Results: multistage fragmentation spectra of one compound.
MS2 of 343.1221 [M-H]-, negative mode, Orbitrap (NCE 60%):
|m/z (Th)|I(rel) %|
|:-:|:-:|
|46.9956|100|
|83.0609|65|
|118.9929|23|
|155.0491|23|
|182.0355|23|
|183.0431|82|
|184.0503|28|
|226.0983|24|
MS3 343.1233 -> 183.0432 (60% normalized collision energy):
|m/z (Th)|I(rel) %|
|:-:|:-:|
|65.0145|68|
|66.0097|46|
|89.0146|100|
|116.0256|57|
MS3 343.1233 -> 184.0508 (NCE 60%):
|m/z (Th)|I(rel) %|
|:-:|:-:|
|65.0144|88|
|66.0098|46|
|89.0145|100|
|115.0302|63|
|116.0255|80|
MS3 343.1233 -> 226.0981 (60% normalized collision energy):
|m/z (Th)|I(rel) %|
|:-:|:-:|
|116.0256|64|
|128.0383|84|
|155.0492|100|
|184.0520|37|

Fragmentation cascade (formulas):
C17H19N4O2S- -(C7H14NOS)-> C10H5N3O-
C17H19N4O2S- -(C7H13NOS)-> C10H6N3O-
C17H19N4O2S- -(C4H7NOS)-> C13H12N3O-
formula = C17H20N4O2S
smiles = CSCCNC(=O)c1cc(-c2ccco2)nc2c1cnn2C(C)C
